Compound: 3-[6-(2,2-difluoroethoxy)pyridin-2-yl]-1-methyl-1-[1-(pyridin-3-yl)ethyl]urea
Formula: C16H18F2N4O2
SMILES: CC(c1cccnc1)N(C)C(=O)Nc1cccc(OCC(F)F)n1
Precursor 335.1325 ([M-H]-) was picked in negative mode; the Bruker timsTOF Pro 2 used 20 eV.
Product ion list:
133.0408/0.31
173.0523/0.23
295.1195/0.34
315.1254/0.05
335.1328/1.00
Collision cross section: 180.1
